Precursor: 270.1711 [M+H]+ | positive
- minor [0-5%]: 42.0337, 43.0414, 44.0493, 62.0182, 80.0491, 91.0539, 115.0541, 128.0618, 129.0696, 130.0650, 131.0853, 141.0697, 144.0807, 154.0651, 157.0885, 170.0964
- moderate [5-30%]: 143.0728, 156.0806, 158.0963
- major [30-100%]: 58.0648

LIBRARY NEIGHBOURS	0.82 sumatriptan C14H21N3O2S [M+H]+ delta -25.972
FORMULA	C15H19N5
DIAGNOSTIC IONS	58.0648 = dimethyliminium
GROUPS	tertiary amine; benzene ring; indole
SMILES	CN(C)CCc1c[nH]c2ccc(Cn3cncn3)cc12
NAME	rizatriptan
INSTRUMENT	Orbitrap ID-X
COLLISION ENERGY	60% (normalized)
